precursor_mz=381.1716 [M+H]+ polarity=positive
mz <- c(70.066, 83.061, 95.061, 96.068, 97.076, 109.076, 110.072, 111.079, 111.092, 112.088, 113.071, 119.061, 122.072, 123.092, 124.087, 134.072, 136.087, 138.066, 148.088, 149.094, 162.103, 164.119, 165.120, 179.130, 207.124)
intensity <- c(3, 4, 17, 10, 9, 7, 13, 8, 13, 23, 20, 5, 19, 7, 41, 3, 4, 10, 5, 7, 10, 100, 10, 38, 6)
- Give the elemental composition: C16H24N6O3S
- What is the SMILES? Cc1cc(N2CCCC(NS(=O)(=O)c3c[nH]c(C(C)C)n3)C2=O)n(C)n1
- Instrument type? Bruker timsTOF Pro 2
- Collision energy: 60 eV
- CCS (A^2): 189.1
